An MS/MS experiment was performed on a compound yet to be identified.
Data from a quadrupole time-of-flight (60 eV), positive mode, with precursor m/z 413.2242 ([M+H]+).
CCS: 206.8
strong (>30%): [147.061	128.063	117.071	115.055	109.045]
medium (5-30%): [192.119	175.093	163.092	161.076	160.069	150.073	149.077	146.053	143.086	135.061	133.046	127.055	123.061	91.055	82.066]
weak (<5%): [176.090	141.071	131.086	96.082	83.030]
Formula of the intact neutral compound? C24H29FN2O3. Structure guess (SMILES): O=C(NC1CCOC(c2ccccc2)C1)N1CCC(O)(Cc2ccc(F)cc2)CC1.
